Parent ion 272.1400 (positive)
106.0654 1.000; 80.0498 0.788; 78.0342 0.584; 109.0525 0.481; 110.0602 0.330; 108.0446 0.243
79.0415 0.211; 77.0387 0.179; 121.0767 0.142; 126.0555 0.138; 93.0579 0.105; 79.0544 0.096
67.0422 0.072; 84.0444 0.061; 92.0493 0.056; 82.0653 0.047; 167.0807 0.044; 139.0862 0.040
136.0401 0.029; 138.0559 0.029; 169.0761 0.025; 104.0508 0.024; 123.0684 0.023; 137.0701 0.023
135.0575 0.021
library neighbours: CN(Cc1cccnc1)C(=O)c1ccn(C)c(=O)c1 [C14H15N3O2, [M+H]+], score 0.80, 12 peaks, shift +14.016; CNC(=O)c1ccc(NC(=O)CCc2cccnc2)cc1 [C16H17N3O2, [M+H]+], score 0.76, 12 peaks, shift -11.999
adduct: [M+H]+
candidate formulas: C12H18FN3O3 (-1.8 ppm), C15H17N3O2 (+2.4 ppm), C9H19F2N3O4 (-6.0 ppm), C7H22ClN7S (-6.9 ppm); 18 CHNOPSFCl formulas within 10 ppm
formula: C15H17N3O2
precursor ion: C15H18N3O2+
fragments: 110.0602 C6H8NO+, 109.0525 C6H7NO+, 108.0446 C6H6NO+, 106.0654 C7H8N+, 80.0498 C5H6N+, 79.0415 C5H5N+, 78.0342 C5H4N+, 77.0387 C6H5+
smiles: C(=O)(c1ccn(C)c(=O)c1)N(C)C(C)c1cccnc1
instrument: Bruker timsTOF Pro 2
collision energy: 60 eV
ccs: 171.1
